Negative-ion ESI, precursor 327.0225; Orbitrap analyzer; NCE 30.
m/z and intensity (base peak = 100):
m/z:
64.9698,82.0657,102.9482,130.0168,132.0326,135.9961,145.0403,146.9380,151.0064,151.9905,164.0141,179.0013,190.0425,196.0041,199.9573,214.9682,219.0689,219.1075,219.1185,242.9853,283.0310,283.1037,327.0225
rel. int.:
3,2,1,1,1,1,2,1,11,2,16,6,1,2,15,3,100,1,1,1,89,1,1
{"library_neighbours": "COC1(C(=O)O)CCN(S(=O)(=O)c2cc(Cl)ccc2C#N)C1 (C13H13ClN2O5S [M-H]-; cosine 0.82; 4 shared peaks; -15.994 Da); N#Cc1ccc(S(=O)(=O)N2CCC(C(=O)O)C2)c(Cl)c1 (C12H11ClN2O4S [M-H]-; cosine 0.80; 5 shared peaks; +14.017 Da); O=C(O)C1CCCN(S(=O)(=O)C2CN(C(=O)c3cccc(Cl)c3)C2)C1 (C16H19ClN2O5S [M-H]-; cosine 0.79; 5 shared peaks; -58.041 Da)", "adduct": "[M-H]-", "candidate_formulas": "C7H12ClF3N2O7 (+3.9 ppm), C13H13ClN2O4S (+4.0 ppm), C19H5F5 (-4.2 ppm); 59 CHNOPSFCl formulas within 5 ppm", "formula": "C13H13ClN2O4S", "fragments": "283.0310 C12H12ClN2O2S-, 199.9573 C7H3ClNO2S-", "smiles": "CC1CN(S(=O)(=O)c2ccc(C#N)c(Cl)c2)CC1C(=O)O"}
